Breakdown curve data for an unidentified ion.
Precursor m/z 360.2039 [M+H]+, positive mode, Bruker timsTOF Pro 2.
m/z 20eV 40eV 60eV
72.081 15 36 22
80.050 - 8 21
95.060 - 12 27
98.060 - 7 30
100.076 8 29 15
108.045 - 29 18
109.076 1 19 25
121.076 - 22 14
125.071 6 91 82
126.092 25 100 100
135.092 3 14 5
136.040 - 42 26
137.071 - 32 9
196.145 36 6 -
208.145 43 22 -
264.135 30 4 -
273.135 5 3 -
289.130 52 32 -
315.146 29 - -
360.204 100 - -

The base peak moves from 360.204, C18H26N5O3+, at the lowest energy to 126.092, C7H12NO+, at the highest.
Interpreted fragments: 315.146 C16H19N4O3+; 289.130 C14H17N4O3+; 264.135 C13H18N3O3+; 208.145 C11H18N3O+; 196.145 C10H18N3O+; 137.071 C7H9N2O+; 136.040 C7H6NO2+; 135.092 C8H11N2+. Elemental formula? C18H25N5O3. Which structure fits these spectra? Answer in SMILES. CCN1CCOC(CNC(=O)c2cc(C3CC3)no2)C1c1ccnn1C.
